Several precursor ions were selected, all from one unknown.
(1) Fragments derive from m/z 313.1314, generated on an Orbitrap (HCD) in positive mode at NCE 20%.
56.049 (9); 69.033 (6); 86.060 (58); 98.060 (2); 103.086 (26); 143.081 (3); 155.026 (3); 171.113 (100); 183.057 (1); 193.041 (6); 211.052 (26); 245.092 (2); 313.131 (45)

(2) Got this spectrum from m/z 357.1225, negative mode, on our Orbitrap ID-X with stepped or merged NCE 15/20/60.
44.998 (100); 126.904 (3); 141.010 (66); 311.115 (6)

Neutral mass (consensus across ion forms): 312.1241 from 313.1314 as [M+H]+, 312.1243 from 357.1225 as [M+HCOO]-
FORMULA: C15H21ClN2O3
SMILES: Cc1cc(Cl)ccc1OCCCC(=O)NN1CCOCC1
